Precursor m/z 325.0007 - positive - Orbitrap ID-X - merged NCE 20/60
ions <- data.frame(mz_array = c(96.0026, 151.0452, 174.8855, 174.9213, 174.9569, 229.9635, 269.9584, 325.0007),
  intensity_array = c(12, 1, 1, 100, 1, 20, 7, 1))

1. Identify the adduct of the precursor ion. [M+H]+
2. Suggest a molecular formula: C13H13BrN2OS
3. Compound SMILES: Brc1ccc(CN2CC(Oc3ccncc3)C2)s1
